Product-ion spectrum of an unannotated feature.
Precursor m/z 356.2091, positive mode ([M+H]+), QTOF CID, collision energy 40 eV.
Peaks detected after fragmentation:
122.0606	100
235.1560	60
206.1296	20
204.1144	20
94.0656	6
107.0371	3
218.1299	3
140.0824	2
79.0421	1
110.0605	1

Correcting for [M+H]+, the parent compound comes out at 356.2091 - 1.0073 = 355.2018 Da.
Formula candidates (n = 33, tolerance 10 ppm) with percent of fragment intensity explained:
C19H25N5O2 +2.8 ppm, 100%
C14H26ClN9 +5.2 ppm, 100%
C18H29NO6 +6.6 ppm, 100%
Coverage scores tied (C19H25N5O2, C14H26ClN9); formula set to C19H25N5O2 (+2.8 ppm, RDBE 10).
Peak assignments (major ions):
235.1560 C12H19N4O+, loss of C7H7NO
206.1296 C11H16N3O+, loss of C8H10N2O
204.1144 C11H14N3O+, loss of C8H12N2O
122.0606 C7H8NO+, loss of C12H18N4O
94.0656 C6H8N+, loss of C13H18N4O2
Each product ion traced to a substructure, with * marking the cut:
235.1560 *N1CCC(c2cc(O)nc(N3CCCC3)n2)C1
122.0606 *C(=O)c1cc[nH]c1CC
94.0656 *c1cc[nH]c1CC
The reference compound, CCc1[nH]ccc1C(=O)N1CCC(c2cc(O)nc(N3CCCC3)n2)C1, has the formula C19H25N5O2.
